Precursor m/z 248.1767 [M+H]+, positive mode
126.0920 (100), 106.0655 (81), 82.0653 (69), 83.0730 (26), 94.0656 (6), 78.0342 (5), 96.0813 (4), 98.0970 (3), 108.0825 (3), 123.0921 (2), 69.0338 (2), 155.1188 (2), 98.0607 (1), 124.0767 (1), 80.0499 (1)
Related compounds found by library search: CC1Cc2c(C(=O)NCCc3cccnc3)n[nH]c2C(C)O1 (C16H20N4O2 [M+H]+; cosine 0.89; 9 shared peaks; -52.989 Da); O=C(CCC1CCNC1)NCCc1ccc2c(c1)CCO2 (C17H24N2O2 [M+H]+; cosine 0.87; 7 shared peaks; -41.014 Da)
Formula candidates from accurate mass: C11H22FN3O2 (-0.7 ppm), C12H26NO2P (-2.8 ppm), C13H26ClNO (-3.5 ppm), C14H21N3O (+3.9 ppm); 5 CHNOPSFCl formulas within 10 ppm
Suggest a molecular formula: C14H21N3O
Major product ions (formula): 126.0920 C7H12NO+, 106.0655 C7H8N+, 96.0813 C6H10N+, 94.0656 C6H8N+, 83.0730 C5H9N+, 82.0653 C5H8N+, 78.0342 C5H4N+
Can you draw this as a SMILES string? CN1CCC(CC(=O)NCCc2ccccn2)C1
Instrument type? Bruker timsTOF Pro 2
Collision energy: 40 eV
Collision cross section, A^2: 161.4
